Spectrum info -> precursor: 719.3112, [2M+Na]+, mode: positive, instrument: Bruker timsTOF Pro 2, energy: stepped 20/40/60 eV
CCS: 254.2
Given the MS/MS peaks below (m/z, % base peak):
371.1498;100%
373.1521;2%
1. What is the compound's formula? C17H21FN4O3
2. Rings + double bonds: 9
